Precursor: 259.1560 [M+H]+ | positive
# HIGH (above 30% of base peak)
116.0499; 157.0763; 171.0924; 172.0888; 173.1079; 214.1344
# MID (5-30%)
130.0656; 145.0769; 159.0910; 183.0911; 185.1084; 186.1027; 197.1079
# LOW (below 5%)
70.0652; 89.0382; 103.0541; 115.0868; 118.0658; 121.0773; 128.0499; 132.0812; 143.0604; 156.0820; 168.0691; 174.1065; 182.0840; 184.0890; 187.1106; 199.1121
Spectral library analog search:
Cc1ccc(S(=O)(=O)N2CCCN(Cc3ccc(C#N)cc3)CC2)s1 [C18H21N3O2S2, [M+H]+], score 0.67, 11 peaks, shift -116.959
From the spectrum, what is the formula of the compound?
C14H18N4O
Determine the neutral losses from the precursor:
CH3NO (formamide (or NH3 + CO)) to 214.1344
Please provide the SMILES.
Cc1nc(CN(C)C(C)C(N)=O)nc2ccccc12
MS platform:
Bruker timsTOF Pro 2
Collision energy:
40 eV
Collision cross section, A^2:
156.5
